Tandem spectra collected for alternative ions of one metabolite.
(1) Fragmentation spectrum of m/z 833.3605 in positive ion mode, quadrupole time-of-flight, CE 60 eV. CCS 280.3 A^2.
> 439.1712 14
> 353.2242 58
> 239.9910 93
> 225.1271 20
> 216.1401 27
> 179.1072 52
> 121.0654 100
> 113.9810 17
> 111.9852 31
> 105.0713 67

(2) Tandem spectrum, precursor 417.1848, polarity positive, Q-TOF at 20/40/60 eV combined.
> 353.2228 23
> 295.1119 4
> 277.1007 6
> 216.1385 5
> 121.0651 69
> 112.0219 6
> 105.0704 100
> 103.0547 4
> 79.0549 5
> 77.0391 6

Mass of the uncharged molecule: 416.1766 from 833.3605 as [2M+H]+, 416.1775 from 417.1848 as [M+H]+.
{"formula": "C22H28N2O4S", "fragments": "from the [2M+H]+ precursor, 121.0654 C8H9O+; 105.0713 C8H9+", "class": "Organoheterocyclic compounds > Piperidines", "smiles": "COc1ccc(CNC(=O)C2CCN(S(=O)(=O)Cc3ccccc3C)CC2)cc1", "name": "N-(4-methoxybenzyl)-1-[(2-methylbenzyl)sulfonyl]piperidine-4-carboxamide"}
